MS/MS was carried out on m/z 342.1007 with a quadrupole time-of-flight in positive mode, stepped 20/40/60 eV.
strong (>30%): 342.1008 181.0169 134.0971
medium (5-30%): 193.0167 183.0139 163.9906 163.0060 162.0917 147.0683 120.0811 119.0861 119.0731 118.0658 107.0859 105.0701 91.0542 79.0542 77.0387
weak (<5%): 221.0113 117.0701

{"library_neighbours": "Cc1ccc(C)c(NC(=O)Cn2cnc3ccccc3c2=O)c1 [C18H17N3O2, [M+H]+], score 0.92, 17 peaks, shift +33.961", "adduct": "[M+H]+", "neutral_mass": "341.0931", "formula": "C18H16ClN3O2", "fragments": "181.0169 C8H6ClN2O+, 134.0971 C9H12N+, 119.0731 C8H9N+, 105.0701 C8H9+, 91.0542 C7H7+", "smiles": "Cc1ccc(C)c(NC(=O)Cn2cnc3cc(Cl)ccc3c2=O)c1"}
